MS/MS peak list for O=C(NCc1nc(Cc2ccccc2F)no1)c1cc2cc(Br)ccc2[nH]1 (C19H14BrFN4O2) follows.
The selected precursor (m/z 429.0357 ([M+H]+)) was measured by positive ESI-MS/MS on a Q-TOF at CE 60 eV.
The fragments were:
strong (>30%): 221.9550 [C9H5BrNO+] 193.9609 166.9497
medium (5-30%): 143.0369 115.0420 109.0453 [C7H6F+]
weak (<5%): 117.0571
Collision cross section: 194.4
